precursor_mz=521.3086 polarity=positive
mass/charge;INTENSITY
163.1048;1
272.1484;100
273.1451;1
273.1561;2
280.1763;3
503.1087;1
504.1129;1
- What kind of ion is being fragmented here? [2M+Na]+
- From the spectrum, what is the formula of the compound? C12H19N5O
- Note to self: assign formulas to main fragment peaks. 272.1484 C12H19N5NaO+
- MS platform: Bruker timsTOF Pro 2
- Energy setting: 20 eV
- CCS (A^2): 267.5
